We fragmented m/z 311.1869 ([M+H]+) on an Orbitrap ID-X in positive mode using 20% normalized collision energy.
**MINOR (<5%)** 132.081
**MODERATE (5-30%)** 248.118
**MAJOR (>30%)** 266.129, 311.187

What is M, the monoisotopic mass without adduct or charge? 310.1794
Possible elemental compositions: C18H22N4O (+0.8 ppm), C15H31FOS2 (-1.3 ppm), C8H20F2N10O (+2.1 ppm), C18H30S2 (+2.4 ppm), C16H27N2O2P (-4.5 ppm); 9 CHNOPSFCl formulas within 5 ppm
Assigned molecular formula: C18H22N4O
Can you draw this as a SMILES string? CN(C)C(=O)c1cccnc1N1CCC(c2ccccn2)CC1
